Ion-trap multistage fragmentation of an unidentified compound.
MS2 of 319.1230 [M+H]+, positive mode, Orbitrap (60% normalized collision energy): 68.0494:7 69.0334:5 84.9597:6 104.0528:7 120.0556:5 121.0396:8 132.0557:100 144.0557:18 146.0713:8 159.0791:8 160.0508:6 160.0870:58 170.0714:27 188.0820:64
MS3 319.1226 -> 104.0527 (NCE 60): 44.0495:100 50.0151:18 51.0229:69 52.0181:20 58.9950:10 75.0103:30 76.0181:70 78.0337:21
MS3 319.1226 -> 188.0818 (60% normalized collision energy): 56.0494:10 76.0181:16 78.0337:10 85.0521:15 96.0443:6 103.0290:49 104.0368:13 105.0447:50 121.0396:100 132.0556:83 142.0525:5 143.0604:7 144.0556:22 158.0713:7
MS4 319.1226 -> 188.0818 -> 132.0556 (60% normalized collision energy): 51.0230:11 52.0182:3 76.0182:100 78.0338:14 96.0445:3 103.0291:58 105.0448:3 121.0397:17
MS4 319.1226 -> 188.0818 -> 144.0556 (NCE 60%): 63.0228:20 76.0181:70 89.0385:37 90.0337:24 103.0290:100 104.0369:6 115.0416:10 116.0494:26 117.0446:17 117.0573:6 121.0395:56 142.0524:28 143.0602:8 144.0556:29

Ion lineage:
C15H19N4O2S+ -(C11H9N3O2)-> C4H10NS+
C15H19N4O2S+ -(C5H9NOS)-> C10H10N3O+ -(C3H4O)-> C7H6N3+
C15H19N4O2S+ -(C5H9NOS)-> C10H10N3O+ -(C2H4O)-> C8H6N3+
Formula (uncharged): C15H18N4O2S. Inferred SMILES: N#Cc1cccc(N2CCOC(C(=O)N3CCSCC3)C2)n1.
